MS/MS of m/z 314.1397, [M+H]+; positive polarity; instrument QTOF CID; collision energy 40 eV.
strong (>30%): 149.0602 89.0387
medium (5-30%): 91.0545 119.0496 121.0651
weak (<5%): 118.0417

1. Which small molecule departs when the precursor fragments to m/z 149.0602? C9H11NO2
2. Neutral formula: C18H19NO4
3. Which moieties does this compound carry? amide; methoxy; benzene ring
4. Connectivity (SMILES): c12ccc(CCNC(=O)c3ccc(COC)cc3)cc1OCO2
5. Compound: N-[2-(1,3-dioxaindan-5-yl)ethyl]-4-(methoxymethyl)benzamide
